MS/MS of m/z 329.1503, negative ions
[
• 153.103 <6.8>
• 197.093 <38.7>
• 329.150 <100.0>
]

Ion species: [M-H]-. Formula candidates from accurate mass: C18H22N2O4 (-1.2 ppm), C12H23N6O3P (+2.0 ppm), C10H24ClFN6O3 (-2.0 ppm), C11H19F5N6 (-4.7 ppm); 24 CHNOPSFCl formulas within 5 ppm. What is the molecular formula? C18H22N2O4. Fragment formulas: 197.093 C9H13N2O3-; 153.103 C8H13N2O-. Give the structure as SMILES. Cc1ccc(CC(=O)N2CCN(C(=O)C3CC3C(=O)O)CC2)cc1. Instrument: Orbitrap ID-X. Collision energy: NCE 20.
